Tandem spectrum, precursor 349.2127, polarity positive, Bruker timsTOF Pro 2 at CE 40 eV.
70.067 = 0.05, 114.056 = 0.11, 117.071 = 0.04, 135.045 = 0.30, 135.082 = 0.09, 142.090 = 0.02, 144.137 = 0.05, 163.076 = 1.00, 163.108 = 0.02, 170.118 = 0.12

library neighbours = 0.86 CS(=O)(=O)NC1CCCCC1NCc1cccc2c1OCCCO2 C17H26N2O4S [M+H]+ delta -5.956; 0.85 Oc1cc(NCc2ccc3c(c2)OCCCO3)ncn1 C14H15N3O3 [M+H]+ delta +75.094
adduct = [M+H]+
candidate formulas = C19H28N2O4 (+1.5 ppm), C13H29N6O3P (+4.4 ppm), C9H27ClF2N10 (-6.5 ppm), C14H26F2N6O2 (-8.9 ppm), C16H29F5O2 (-9.6 ppm); 30 CHNOPSFCl formulas within 10 ppm
formula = C19H28N2O4
precursor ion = C19H29N2O4+
smiles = CC(C)COC1CCN(C(=O)NCc2ccc3c(c2)OCCCO3)C1
